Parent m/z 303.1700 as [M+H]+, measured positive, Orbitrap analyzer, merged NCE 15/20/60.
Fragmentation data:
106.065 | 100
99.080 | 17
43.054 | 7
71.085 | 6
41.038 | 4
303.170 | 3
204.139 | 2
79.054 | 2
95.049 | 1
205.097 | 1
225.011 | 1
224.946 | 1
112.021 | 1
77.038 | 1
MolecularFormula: C17H22N2O3
Top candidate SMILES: CCCCCC(=O)N(CN1C(=O)CCC1=O)c1ccccc1
